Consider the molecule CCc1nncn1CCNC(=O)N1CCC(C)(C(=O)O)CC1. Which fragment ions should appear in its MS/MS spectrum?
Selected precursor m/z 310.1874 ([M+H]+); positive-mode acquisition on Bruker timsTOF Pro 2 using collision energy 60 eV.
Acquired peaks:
strong (>30%): 81.071 99.056 213.124
medium (5-30%): 79.055 82.066 95.050 98.097 123.092 124.076 142.087 153.103 167.118
CCS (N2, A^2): 167.2
